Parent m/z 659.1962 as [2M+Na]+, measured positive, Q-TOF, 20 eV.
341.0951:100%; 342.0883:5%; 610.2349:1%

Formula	C16H18N2O3S
